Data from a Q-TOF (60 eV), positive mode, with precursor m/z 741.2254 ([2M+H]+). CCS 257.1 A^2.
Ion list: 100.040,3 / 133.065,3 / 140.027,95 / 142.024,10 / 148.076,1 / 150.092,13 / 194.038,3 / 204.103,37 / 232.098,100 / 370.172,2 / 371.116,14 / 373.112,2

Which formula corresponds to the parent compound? C20H19ClN2O3
Give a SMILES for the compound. O=C(C1CC(=O)N(c2ccccc2Cl)C1)N1CCc2c(O)cccc2C1
Compound: 1-(2-chlorophenyl)-4-(5-hydroxy-1,2,3,4-tetrahydroisoquinoline-2-carbonyl)pyrrolidin-2-one
